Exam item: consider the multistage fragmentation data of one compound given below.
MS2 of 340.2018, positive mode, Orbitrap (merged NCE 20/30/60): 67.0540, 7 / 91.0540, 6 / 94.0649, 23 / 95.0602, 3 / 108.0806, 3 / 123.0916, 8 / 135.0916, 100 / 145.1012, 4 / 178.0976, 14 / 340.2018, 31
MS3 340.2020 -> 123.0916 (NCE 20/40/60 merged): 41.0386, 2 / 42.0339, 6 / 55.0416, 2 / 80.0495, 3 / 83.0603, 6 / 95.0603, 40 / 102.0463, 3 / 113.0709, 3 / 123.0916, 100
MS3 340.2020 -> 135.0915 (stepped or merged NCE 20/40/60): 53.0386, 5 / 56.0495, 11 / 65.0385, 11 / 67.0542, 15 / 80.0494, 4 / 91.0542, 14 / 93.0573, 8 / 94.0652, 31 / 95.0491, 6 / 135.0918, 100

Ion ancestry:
C20H26N3O2+ -(C13H15NO2)-> C7H11N2+
C20H26N3O2+ -(C12H15NO2)-> C8H11N2+
Q: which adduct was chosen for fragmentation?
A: [M+H]+
Q: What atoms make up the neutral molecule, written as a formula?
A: C20H25N3O2
Q: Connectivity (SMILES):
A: Cn1nc(C2CC2)cc1CNC(=O)C1CCCOC1c1ccccc1
